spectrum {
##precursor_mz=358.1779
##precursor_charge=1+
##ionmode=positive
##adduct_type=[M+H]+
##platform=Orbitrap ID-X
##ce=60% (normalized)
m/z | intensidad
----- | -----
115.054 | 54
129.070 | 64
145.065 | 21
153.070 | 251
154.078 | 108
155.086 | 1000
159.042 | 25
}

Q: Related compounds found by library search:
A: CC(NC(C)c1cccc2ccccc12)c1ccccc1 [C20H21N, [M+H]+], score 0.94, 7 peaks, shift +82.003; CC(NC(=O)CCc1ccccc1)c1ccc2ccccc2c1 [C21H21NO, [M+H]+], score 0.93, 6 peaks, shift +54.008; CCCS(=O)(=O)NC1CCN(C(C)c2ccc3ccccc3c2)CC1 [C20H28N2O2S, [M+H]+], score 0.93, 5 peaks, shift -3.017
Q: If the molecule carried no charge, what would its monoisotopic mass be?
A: 357.1704
Q: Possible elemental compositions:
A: C22H22F3N (+0.5 ppm), C19H23F4NO (-2.7 ppm), C12H23N9O2S (+3.0 ppm); 28 CHNOPSFCl formulas within 5 ppm
Q: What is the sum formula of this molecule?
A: C22H22F3N
Q: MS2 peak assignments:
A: 155.086 C12H11+, 154.078 C12H10+, 153.070 C12H9+
Q: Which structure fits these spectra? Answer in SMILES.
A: CC(NCCCc1cccc(C(F)(F)F)c1)c1cccc2ccccc12
Q: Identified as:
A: Cinacalcet
